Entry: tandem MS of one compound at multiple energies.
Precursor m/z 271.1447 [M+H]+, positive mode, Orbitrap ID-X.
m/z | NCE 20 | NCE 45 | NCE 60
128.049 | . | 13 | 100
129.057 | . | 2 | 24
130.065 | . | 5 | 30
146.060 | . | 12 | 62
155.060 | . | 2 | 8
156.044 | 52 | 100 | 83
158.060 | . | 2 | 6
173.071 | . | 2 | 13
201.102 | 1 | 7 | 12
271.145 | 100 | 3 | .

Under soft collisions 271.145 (C16H19N2O2+) leads; under hard collisions 128.049 (C9H6N+) leads.
FRAGMENTS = 201.102 C12H13N2O+, 173.071 C10H9N2O+, 156.044 C10H6NO+, 130.065 C9H8N+, 129.057 C9H7N+, 128.049 C9H6N+
FORMULA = C16H18N2O2
SMILES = CCN(C(=O)c1ccc2cccnc2c1)C1CCOC1
